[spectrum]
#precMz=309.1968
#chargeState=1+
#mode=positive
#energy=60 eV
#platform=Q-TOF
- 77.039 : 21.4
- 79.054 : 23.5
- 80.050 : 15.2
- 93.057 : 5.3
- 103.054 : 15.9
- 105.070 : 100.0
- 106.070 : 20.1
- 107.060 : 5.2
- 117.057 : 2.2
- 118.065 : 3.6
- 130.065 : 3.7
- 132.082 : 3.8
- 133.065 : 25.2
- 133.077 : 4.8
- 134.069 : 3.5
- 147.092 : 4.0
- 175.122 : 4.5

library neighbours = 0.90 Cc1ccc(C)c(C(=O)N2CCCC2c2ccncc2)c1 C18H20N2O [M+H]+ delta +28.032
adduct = [M+H]+
neutral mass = 308.1889
formula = C20H24N2O
fragments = 133.065 C9H9O+, 105.070 C8H9+, 103.054 C8H7+, 79.054 C6H7+, 77.039 C6H5+
groups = amide; benzene ring; pyridine
smiles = Cc1cccc(C(=O)N2CCCCCC2c2ccncc2)c1C
